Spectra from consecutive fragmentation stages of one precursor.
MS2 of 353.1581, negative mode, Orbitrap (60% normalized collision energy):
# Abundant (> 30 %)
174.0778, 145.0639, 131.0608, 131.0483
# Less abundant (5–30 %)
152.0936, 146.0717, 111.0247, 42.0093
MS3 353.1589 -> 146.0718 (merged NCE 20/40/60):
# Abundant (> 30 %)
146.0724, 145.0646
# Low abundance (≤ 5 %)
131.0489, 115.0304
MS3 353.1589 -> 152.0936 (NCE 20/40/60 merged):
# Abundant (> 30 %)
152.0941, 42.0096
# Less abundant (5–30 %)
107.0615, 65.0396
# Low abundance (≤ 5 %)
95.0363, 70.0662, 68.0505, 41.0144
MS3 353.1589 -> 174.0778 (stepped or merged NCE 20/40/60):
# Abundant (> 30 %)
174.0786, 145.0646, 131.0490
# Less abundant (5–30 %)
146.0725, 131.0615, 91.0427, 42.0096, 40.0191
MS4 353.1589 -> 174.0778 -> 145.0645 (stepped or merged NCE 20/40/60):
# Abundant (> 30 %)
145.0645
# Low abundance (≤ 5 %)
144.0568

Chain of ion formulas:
C15H17N10O- -(C9H7N5O)-> C6H10N5-
C15H17N10O- -(C7H9N5O)-> C8H8N5- -(HN2)-> C8H7N3-
{"adduct": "[M-H]-", "formula": "C15H18N10O", "smiles": "Cc1nnnn1-c1cccc(NC(=O)NC2CCc3nnnn3CC2)c1"}
